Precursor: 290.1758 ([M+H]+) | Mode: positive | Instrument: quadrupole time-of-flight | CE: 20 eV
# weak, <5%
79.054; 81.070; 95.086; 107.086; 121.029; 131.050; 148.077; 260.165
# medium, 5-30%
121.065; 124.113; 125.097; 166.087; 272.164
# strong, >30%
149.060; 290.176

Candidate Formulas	C17H23NO3 (+2.5 ppm), C11H24N5O2P (+6.1 ppm), C12H23F4NO2 (+7.0 ppm); 11 CHNOPSFCl formulas within 10 ppm
Formula	C17H23NO3
Precursor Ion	C17H24NO3+
Smiles	C(=O)(NC1(C)CCOC1C1CC1)c1ccccc1OCC
Name	N-(2-cyclopropyl-3-methyloxolan-3-yl)-2-ethoxybenzamide
